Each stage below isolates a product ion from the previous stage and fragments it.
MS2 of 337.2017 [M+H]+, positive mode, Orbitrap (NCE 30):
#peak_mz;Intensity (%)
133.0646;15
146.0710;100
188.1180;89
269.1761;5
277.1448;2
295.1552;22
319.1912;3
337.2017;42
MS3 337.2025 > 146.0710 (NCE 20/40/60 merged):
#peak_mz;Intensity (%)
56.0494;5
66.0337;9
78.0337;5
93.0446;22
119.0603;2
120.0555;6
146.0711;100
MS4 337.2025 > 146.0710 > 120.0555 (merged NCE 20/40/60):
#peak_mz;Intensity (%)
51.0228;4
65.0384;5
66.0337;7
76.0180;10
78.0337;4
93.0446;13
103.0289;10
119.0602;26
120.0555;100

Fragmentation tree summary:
C20H25N4O+ -(C12H17NO)-> C8H8N3+ -(C2H2)-> C6H6N3+
Question: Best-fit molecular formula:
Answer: C20H24N4O
Question: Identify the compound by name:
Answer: 3,5-DIMETHYL-N-{2-[3-(PROPAN-2-YL)-3H-IMIDAZO[4,5-B]PYRIDIN-2-YL]ETHYL}BENZAMIDE
Question: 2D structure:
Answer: c1(C(=O)NCCc2nc3cccnc3n2C(C)C)cc(C)cc(C)c1
